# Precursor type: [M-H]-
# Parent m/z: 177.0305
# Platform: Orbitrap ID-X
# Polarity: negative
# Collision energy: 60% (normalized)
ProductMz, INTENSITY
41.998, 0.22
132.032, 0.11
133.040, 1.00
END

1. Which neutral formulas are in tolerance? C8H6N2O3 (-0.4 ppm), C6H8F2N2S (+0.8 ppm)
2. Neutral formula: C8H6N2O3
3. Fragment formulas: 133.040 C7H5N2O-; 41.998 CNO-
